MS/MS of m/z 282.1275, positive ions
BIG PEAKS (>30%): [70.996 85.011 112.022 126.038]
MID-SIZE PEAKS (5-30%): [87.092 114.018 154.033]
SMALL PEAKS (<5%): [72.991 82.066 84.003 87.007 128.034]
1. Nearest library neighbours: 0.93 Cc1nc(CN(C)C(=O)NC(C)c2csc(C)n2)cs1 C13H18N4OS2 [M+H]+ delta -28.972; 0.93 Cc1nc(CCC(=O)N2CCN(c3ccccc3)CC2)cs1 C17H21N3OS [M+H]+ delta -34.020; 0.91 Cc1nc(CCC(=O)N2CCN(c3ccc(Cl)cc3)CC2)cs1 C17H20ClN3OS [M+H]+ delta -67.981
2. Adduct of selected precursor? [M+H]+
3. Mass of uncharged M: 281.1198
4. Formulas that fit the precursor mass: C11H13F2N7 (+0.6 ppm), C13H19N3O2S (+1.5 ppm), C12H21ClFNO3 (+2.9 ppm), C12H24ClNO2S (-5.0 ppm), C13H16FN3O3 (+9.4 ppm); 20 CHNOPSFCl formulas within 10 ppm
5. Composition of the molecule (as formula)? C13H19N3O2S
6. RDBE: 6
7. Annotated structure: CC(=O)N1CCN(C(=O)CCc2csc(C)n2)CC1
8. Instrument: Bruker timsTOF Pro 2
9. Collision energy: 60 eV
10. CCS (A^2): 162.3
